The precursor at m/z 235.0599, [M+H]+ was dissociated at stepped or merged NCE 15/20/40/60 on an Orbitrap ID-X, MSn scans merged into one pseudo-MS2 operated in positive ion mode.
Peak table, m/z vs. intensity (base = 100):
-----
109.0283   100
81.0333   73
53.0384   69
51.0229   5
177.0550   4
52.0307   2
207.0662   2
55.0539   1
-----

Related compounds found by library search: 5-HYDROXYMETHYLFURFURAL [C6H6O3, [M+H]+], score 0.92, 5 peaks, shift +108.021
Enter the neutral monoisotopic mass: 234.0528
Predicted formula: C12H10O5
Exercise: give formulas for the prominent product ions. 177.0550 C10H9O3+; 109.0283 C6H5O2+; 81.0333 C5H5O+; 53.0384 C4H5+; 51.0229 C4H3+
Molecule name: Cirsiumaldehyde
Annotation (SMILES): O=Cc1ccc(COCc2ccc(C=O)o2)o1
